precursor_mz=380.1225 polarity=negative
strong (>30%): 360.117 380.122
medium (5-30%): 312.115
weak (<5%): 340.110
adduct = [M-H]-
formula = C18H18F3N3O3
smiles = CCN(Cc1occc1C)C(=O)c1ccc2c(c1)[nH]c(=O)n2CC(F)(F)F
instrument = Bruker timsTOF Pro 2
collision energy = 20 eV
ccs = 187.8
